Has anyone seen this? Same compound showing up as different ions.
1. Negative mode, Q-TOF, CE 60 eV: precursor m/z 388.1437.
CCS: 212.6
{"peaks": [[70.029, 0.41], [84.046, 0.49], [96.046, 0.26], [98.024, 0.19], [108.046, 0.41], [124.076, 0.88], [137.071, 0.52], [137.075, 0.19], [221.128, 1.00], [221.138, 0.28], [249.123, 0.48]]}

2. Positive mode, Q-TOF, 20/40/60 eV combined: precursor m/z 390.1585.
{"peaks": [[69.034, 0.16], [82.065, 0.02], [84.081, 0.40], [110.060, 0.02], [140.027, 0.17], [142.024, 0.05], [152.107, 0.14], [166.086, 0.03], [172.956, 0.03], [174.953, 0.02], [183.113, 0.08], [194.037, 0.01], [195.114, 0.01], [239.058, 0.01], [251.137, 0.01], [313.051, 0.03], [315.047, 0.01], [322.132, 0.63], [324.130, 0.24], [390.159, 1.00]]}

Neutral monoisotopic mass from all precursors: 389.1510 from 388.1437 as [M-H]-, 389.1512 from 390.1585 as [M+H]+.
{"formula": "C20H24ClN3O3", "fragments": "from the [M-H]- precursor, 249.123 C13H17N2O3-, 221.128 C12H17N2O2-, 137.071 C7H9N2O-, 124.076 C7H10NO-, 84.046 C4H6NO-", "name": "1-(3-chlorophenyl)-N-(1-cyclopropanecarbonylpiperidin-4-yl)-5-oxopyrrolidine-3-carboxamide", "smiles": "C1CC(NC(=O)C2CC(=O)N(c3cccc(Cl)c3)C2)CCN1C(=O)C1CC1"}
